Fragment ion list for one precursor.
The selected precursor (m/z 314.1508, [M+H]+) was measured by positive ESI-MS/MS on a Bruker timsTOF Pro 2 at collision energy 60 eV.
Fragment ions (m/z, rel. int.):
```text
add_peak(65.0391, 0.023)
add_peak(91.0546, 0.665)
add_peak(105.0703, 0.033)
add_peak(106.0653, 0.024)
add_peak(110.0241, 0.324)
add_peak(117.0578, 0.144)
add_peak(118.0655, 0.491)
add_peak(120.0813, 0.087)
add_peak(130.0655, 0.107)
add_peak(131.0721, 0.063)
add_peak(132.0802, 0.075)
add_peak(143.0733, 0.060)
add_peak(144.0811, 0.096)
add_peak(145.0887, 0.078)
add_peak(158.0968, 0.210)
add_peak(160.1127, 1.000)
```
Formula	C17H19N3O3
Smiles	Cc1ccc(N2CCCC(NC(=O)c3cc(C)on3)C2=O)cc1
